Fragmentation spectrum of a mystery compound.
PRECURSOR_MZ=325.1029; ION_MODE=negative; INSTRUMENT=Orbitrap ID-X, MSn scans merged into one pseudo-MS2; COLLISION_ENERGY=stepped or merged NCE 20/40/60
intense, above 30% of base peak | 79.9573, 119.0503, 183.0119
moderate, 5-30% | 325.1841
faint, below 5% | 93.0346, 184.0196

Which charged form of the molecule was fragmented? [M-H]-. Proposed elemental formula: C18H18N2O2S. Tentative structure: Cc1ccsc1CCC(=O)NCc1cncc(-c2ccoc2)c1.
